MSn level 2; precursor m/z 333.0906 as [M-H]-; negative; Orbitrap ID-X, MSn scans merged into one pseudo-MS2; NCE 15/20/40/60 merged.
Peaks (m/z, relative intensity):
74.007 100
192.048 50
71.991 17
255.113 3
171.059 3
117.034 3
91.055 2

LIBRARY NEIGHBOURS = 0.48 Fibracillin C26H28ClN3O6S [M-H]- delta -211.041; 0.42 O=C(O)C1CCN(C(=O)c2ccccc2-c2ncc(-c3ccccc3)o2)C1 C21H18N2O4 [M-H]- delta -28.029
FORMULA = C16H18N2O4S
CLASS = Organic acids and derivatives > Carboxylic acids and derivatives > Amino acids, peptides, and analogues
NP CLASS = Amino acids and Peptides > β-lactams > Penicillins
SMILES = CC1(C)SC2C(NC(=O)Cc3ccccc3)C(=O)N2C1C(=O)O
NAME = penicillin g
